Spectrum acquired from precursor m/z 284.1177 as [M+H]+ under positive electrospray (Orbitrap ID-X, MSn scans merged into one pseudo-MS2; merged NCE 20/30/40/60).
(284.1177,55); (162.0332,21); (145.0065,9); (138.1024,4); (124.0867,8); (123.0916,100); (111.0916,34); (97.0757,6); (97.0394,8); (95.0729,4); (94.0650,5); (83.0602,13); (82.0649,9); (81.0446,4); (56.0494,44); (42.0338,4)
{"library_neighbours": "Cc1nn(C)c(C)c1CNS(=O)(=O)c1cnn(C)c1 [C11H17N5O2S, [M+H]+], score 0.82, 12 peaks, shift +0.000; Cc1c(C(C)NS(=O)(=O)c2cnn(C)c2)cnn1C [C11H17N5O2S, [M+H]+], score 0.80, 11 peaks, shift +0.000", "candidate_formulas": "C11H23ClNO3P (+0.1 ppm), C11H17N5O2S (+0.5 ppm), C12H23Cl2NO2 (-0.6 ppm), C11H14F5N3 (-1.3 ppm), C8H18FN5O3S (-3.6 ppm); 10 CHNOPSFCl formulas within 5 ppm", "formula": "C11H17N5O2S", "fragments": "162.0332 C4H8N3O2S+, 145.0065 C4H5N2O2S+, 123.0916 C7H11N2+, 111.0916 C6H11N2+, 83.0602 C4H7N2+", "smiles": "Cc1nn(C)c(C)c1CNS(=O)(=O)c1ccnn1C"}
